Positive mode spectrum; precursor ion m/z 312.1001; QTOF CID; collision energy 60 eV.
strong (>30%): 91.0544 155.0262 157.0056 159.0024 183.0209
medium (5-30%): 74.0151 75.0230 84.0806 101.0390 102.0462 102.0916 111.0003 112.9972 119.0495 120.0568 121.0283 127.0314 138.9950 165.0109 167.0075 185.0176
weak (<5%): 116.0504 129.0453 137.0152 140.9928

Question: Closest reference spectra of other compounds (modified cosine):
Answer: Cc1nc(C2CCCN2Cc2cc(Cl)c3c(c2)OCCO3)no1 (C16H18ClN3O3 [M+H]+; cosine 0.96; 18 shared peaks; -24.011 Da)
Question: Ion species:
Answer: [M+H]+
Question: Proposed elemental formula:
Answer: C15H18ClNO4
Question: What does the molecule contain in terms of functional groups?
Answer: amide; benzene ring; morpholine; aryl chloride
Question: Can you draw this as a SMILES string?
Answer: CC1CN(C(=O)Cc2cc(Cl)c3c(c2)OCCO3)CCO1
